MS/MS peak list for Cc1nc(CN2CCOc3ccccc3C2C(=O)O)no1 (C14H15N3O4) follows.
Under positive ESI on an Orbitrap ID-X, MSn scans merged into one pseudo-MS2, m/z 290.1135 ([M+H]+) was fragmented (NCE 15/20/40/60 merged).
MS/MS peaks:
290.1133 22 C14H16N3O4+
244.1080 66 C13H14N3O2+
206.0812 91 C11H12NO3+
203.0815 6
178.0862 100 C10H12NO2+
148.0755 48 C9H10NO+
133.0283 9 C8H5O2+
131.0490 9 C9H7O+
103.0541 7 C8H7+
91.0541 8 C7H7+
58.0650 18 C3H8N+
56.0494 39 C3H6N+
